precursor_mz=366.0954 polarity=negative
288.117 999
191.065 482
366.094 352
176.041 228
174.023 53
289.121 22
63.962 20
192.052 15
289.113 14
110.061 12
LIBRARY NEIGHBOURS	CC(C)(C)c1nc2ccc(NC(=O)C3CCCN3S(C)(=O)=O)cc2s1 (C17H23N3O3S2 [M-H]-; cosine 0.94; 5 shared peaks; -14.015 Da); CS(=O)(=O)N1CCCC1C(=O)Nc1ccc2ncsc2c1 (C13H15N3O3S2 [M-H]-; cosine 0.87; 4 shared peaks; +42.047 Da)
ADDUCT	[M-H]-
NEUTRAL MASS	367.1024
CANDIDATE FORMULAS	C16H21N3O3S2 (+0.7 ppm), C16H19ClFN5S (-1.9 ppm), C13H19F6NO2S (-3.8 ppm), C11H19ClFN7O2S (+9.1 ppm), C17H11F2N7O (+9.2 ppm); 114 CHNOPSFCl formulas within 10 ppm
FORMULA	C16H21N3O3S2
SMILES	CC(C)c1nc2ccc(NC(=O)C3CCCN3S(C)(=O)=O)cc2s1
NAME	1-methanesulfonyl-N-[2-(propan-2-yl)-1,3-benzothiazol-6-yl]pyrrolidine-2-carboxamide
INSTRUMENT	Bruker timsTOF Pro 2
COLLISION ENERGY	stepped 20/40/60 eV
CCS	203.9
